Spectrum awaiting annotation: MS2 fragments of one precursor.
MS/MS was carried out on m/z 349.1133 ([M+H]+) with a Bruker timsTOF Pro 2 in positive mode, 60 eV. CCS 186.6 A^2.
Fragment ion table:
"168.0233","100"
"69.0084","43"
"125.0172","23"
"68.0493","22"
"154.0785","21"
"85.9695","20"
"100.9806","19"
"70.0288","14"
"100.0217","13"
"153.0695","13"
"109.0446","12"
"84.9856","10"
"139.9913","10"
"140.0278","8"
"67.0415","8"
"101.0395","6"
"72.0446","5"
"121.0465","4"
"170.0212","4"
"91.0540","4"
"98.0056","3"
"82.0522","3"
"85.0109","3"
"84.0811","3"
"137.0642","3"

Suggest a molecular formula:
C16H17FN4O2S
Candidate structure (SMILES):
O=C(Nc1nnc(C2CC2)s1)N1CCOC(c2ccc(F)cc2)C1
